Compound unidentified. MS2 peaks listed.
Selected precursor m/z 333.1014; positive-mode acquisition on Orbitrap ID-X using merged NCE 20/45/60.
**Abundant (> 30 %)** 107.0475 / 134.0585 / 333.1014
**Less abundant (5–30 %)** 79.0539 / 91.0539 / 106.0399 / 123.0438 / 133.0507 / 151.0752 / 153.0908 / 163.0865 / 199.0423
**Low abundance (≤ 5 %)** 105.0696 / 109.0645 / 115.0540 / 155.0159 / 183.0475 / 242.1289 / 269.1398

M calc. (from [M+H]+): 333.1014 - 1.0073 = 332.0941 Da
Mass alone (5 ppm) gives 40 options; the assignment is C15H16N4O3S, error -0.6 ppm, RDBE 10.
Interpreting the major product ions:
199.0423 C9H11O3S+, loss of C6H6N4
134.0585 C6H6N4+, loss of C9H11O3S
133.0507 C6H5N4+, loss of C9H12O3S
91.0539 C7H7+, loss of C8H10N4O3S
79.0539 C6H7+, loss of C9H10N4O3S
Rough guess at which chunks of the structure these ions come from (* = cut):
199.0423 *S(=O)(=O)c1ccc(OCC)c(C)c1
134.0585 *Nc1cnc2ccnn2c1
133.0507 *Nc1cnc2ccnn2c1
91.0539 *c1ccc(*)c(C)c1
With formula C15H16N4O3S, the structure that explains the spectrum is CCOc1ccc(S(=O)(=O)Nc2cnc3ccnn3c2)cc1C.
